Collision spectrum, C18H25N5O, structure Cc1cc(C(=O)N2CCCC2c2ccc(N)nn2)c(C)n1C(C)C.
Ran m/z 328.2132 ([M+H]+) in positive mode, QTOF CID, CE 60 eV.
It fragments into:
94.0655	10	C6H8N+
122.0603	100	C7H8NO+
164.1075	7	C10H14NO+
Ion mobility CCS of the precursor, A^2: 185.1
